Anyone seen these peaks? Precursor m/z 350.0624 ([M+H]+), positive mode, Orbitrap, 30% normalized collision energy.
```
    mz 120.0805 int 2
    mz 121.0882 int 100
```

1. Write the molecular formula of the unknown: C15H15N3O3S2
2. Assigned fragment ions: 121.0882 C8H11N+
3. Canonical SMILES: Cc1cccc(N(C)S(=O)(=O)c2ccsc2-c2nc(C)no2)c1
